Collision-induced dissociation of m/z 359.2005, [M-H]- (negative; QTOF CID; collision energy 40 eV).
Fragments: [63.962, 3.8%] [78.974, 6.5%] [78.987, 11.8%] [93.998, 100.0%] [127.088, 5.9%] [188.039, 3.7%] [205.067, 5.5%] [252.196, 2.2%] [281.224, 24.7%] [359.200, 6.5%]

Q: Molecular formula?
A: C17H32N2O4S
Q: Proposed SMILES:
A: CC1CC(C)(C)CC(CO)(NC(=O)C2CCN(S(C)(=O)=O)CC2)C1
